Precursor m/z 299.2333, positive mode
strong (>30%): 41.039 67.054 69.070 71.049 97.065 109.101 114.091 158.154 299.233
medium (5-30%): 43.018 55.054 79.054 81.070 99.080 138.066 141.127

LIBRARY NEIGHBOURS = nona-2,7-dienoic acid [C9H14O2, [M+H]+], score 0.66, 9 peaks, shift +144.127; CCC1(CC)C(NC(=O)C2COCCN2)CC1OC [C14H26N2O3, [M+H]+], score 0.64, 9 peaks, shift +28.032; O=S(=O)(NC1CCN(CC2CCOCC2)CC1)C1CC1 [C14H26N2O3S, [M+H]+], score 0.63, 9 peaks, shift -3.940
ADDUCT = [M+H]+
CANDIDATE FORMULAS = C16H30N2O3 (+1.3 ppm)
FORMULA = C16H30N2O3
GROUPS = amide, methoxy, primary amine
SMILES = C(C)C1(CC)C(NC(=O)C(N)C2CCOCC2)CC1OC
INSTRUMENT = Orbitrap ID-X, MSn scans merged into one pseudo-MS2
COLLISION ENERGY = NCE 20/30/40/60 merged
